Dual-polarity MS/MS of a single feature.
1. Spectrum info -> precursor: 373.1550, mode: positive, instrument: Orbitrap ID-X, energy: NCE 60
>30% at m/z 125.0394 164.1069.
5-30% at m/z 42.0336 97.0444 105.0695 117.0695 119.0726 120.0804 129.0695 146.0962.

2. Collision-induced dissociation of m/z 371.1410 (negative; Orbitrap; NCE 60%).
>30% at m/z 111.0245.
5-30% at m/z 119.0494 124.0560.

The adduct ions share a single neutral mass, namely 372.1477 from 373.1550 as [M+H]+; 372.1483 from 371.1410 as [M-H]-.
Question: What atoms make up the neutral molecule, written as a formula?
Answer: C20H21FN2O4
Question: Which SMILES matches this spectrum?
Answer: O=C(COc1ccc(F)cc1)NCC(=O)N1CCOC(c2ccccc2)C1
